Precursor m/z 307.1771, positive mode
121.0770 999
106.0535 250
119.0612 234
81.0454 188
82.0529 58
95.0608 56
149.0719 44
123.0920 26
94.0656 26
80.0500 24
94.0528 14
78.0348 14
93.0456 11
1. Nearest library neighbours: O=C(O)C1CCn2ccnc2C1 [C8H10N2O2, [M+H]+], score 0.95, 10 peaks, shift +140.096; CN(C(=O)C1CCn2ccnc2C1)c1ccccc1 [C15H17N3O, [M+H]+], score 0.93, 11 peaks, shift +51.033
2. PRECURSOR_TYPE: [M+H]+
3. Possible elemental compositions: C15H22N4O3 (+2.1 ppm), C10H23ClN8O (+4.9 ppm), C10H22F4N4O2 (+6.3 ppm), C14H26O7 (+6.4 ppm); 15 CHNOPSFCl formulas within 10 ppm
4. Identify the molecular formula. C15H22N4O3
5. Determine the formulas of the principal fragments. 121.0770 C7H9N2+, 119.0612 C7H7N2+, 106.0535 C6H6N2+, 82.0529 C4H6N2+, 81.0454 C4H5N2+
6. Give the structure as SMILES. COCC(=O)N1CCN(C(=O)C2CCCc3nccn32)CC1
7. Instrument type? Bruker timsTOF Pro 2
8. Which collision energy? 60 eV
9. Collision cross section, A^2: 167.3
